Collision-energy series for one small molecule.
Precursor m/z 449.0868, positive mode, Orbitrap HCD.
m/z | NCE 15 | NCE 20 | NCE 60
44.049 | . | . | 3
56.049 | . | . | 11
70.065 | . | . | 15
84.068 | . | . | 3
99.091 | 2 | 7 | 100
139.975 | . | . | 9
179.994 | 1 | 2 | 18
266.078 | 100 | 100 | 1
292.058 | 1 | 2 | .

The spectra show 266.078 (C12H16N3S2+) as the strongest signal at low energy, with 99.091 (C5H11N2+) taking its place at high energy.
{"adduct": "[M+H]+", "fragments": "266.078 C12H16N3S2+, 179.994 C8H6NS2+, 99.091 C5H11N2+, 70.065 C4H8N+, 56.049 C3H6N+", "formula": "C20H21ClN4O2S2", "smiles": "c1c(Cl)ccc(OC)c1NC(=O)N1CCN(Cc2nc(-c3cccs3)cs2)CC1"}
